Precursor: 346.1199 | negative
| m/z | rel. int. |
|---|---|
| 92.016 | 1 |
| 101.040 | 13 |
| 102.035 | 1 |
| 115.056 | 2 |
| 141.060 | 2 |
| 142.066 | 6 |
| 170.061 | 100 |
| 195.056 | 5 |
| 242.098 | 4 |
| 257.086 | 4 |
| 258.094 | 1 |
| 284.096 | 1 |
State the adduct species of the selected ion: [M-H]-. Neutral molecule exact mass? 347.1270. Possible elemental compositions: C20H17N3O3 (+0.5 ppm), C15H20F3N3OS (-2.1 ppm), C10H18FN9O2S (-4.7 ppm); 75 CHNOPSFCl formulas within 10 ppm. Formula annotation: C20H17N3O3. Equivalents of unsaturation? 14. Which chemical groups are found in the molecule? amide, benzene ring, pyridine. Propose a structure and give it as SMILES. c1cc(C(=O)NC(C(N)=O)c2ccccc2)c(=O)[nH]c1-c1ccccc1. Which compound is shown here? 2-[(2-oxo-6-phenyl-1,2-dihydropyridin-3-yl)formamido]-2-phenylacetamide. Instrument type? Bruker timsTOF Pro 2. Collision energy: 60 eV. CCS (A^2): 188.8.
